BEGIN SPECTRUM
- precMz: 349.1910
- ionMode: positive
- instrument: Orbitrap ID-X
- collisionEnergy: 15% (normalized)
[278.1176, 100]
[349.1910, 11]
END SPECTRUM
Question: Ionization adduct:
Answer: [M+H]+
Question: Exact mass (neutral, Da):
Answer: 348.1838
Question: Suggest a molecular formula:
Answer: C22H24N2O2
Question: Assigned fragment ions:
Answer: 278.1176 C18H16NO2+
Question: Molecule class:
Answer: Benzene and substituted derivatives / Styrenes
Question: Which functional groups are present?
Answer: carboxylic acid; tertiary amine; benzene ring; pyridine; pyrrolidine
Question: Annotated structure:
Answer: Cc1ccc(C(=CCN2CCCC2)c2cccc(C=CC(=O)O)n2)cc1
Question: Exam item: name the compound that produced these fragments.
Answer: Acrivastine
